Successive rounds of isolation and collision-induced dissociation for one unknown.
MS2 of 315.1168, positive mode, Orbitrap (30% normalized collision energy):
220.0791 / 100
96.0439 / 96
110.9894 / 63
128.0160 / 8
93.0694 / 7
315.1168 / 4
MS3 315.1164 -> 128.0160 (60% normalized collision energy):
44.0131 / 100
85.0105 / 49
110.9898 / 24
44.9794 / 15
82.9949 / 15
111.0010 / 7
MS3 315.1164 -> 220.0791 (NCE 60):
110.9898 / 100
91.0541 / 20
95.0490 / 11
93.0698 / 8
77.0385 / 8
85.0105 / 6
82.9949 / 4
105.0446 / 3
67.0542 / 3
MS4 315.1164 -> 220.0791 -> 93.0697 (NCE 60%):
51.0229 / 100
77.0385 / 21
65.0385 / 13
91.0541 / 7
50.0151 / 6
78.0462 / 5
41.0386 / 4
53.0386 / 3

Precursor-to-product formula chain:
C17H19N2O2S+ -(C12H13NO)-> C5H6NOS+
C17H19N2O2S+ -(C5H5NO)-> C12H14NOS+ -(C5H5NOS)-> C7H9+
ADDUCT: [M+H]+
FORMULA: C17H18N2O2S
SMILES: O=C(c1ccsc1)N1C2CCC1CC(Oc1cccnc1)C2
